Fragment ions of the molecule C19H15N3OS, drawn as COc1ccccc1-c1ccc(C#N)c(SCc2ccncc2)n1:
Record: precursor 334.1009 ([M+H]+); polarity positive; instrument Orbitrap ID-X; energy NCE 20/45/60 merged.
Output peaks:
(93.0571 23) "C6H7N+"
(291.0825 121)
(318.0697 845) "C18H12N3OS+"
(319.0778 244) "C18H13N3OS+"
(334.1011 999) "C19H16N3OS+"
